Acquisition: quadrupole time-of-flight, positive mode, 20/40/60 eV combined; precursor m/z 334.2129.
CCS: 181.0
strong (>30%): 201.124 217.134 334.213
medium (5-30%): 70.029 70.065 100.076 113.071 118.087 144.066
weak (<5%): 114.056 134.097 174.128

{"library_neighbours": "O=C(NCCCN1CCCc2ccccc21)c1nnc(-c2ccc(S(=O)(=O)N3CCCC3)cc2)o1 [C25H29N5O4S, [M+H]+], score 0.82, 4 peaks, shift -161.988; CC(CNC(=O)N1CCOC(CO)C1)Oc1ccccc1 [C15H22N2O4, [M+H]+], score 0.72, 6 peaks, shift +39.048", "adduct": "[M+H]+", "neutral_mass": "333.2052", "formula": "C18H27N3O3", "precursor_ion": "C18H28N3O3+", "fragments": "217.134 C13H17N2O+, 201.124 C9H17N2O3+, 144.066 C6H10NO3+, 118.087 C5H12NO2+, 113.071 C5H9N2O+, 100.076 C5H10NO+, 70.065 C4H8N+, 70.029 C3H4NO+", "smiles": "CC(CNC(=O)N1CCOCC1CO)N1CCc2ccccc2C1", "name": "(3R)-3-(hydroxymethyl)-N-[2-(1,2,3,4-tetrahydroisoquinolin-2-yl)propyl]morpholine-4-carboxamide"}
